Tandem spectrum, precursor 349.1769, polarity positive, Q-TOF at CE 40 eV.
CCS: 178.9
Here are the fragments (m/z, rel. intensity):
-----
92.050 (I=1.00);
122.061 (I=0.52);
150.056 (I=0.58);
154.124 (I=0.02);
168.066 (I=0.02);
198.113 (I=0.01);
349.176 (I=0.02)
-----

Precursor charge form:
[M+H]+
Monoisotopic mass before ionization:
348.1685
Formula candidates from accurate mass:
C18H24N2O5 (+3.2 ppm), C14H28F3O4P (+5.4 ppm), C13H25ClN6O3 (+5.6 ppm); 50 CHNOPSFCl formulas within 10 ppm
Q: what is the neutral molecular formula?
C18H24N2O5
If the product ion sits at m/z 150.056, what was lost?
C10H17NO3
Annotated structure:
COc1cc(C)cnc1C(=O)N1CCC(C2CCC(C(=O)O)O2)CC1
Which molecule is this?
(2R,5S)-5-[1-(3-methoxy-5-methylpyridine-2-carbonyl)piperidin-4-yl]oxolane-2-carboxylic acid
